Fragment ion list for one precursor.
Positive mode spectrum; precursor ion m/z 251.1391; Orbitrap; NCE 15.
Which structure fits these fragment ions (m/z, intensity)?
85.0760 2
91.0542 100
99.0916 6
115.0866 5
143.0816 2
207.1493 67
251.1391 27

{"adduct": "[M+H]+", "formula": "C13H18N2O3", "smiles": "O=C(OCc1ccccc1)N1CCNCC1CO", "name": "Benzyl 2-(hydroxymethyl)piperazine-1-carboxylate"}
